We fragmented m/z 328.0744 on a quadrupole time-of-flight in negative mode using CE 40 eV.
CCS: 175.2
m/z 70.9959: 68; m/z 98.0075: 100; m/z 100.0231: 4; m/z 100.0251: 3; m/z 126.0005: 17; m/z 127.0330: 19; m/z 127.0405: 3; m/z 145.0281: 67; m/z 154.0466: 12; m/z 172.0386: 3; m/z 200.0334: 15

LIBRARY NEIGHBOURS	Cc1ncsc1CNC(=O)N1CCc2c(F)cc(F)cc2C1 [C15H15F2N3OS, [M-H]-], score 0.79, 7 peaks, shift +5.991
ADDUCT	[M-H]-
CANDIDATE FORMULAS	C9H18ClFN5O3P (-0.9 ppm), C10H20ClN3O5S (+1.4 ppm), C14H14F3N3OS (+2.2 ppm), C16H15N3O3S (-5.3 ppm), C24H11NO (-7.3 ppm); 71 CHNOPSFCl formulas within 10 ppm
FORMULA	C14H14F3N3OS
PRECURSOR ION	C14H13F3N3OS-
SMILES	Cc1ncsc1CNC(=O)NCc1cccc(C(F)(F)F)c1
